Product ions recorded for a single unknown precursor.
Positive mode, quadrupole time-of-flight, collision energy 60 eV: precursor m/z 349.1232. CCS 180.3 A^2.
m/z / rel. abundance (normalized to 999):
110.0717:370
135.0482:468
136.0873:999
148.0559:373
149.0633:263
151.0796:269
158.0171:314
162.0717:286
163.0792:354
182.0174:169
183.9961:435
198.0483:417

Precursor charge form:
[M+H]+
exact_mass_neutral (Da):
348.1153
What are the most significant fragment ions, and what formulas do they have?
198.0483 C10H10ClFN+, 183.9961 C8H4ClFNO+, 148.0559 C9H7FN+, 136.0873 C7H10N3+, 135.0482 C8H6FN+
Calculated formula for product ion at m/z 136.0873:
C7H10N3+
Molecular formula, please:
C17H18ClFN4O
Structural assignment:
Cc1nc2n(n1)CC(C(=O)N1CCCc3c(Cl)ccc(F)c31)CC2
